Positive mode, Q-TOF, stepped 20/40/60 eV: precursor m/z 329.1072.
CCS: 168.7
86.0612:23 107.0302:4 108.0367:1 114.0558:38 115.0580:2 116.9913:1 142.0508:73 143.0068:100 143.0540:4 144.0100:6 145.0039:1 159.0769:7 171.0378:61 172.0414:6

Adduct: [M+H]+
Candidate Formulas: C15H18ClFN2O3 (+2.8 ppm), C13H20ClF3N2S (+3.5 ppm), C8H12F4N8O2 (-6.1 ppm), C14H26Cl2O2S (-9.5 ppm); 72 CHNOPSFCl formulas within 10 ppm
Formula: C15H18ClFN2O3
Fragments: 171.0378 C9H9ClF+; 159.0769 C6H11N2O3+; 142.0508 C6H8NO3+; 114.0558 C5H8NO2+; 86.0612 C4H8NO+
Smiles: CC(C)(NC(=O)CN1CCOCC1=O)c1cccc(Cl)c1F
